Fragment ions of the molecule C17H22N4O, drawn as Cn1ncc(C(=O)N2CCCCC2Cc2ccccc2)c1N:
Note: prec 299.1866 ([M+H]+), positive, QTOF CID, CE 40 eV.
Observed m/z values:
- Small peaks (0-5%): 202.124 97.040 98.072 115.055 129.070
- Mid-size peaks (5-30%): 117.070 176.144 174.128 84.081 82.029 109.040 126.066 131.086 97.063 299.186
- Big peaks (30-100%): 124.051 91.054
Collision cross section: 169.8
